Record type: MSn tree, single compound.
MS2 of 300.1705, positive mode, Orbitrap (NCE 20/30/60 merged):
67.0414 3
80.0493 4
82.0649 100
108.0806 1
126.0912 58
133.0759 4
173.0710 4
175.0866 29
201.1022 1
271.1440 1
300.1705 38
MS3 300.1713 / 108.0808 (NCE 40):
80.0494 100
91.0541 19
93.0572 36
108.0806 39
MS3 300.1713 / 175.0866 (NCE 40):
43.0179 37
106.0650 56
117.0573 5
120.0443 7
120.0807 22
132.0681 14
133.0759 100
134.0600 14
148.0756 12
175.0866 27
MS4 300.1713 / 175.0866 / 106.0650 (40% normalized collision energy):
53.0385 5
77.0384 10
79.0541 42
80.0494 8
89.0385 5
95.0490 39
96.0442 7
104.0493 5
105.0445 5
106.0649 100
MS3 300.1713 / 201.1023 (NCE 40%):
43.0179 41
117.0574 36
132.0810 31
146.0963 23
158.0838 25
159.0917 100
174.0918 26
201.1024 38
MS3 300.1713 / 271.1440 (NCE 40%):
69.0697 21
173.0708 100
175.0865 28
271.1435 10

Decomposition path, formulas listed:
C17H22N3O2+, minus C10H12N2O2 gives C7H10N+
C17H22N3O2+, minus C7H11NO gives C10H11N2O+, minus C3H3NO gives C7H8N+
C17H22N3O2+, minus C5H9NO gives C12H13N2O+
C17H22N3O2+, minus CH3N gives C16H19N2O2+
1. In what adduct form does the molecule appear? [M+H]+
2. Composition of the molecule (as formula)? C17H21N3O2
3. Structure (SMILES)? Cc1ncc(-c2ccc(NC(=O)CCC3CCNC3)cc2)o1
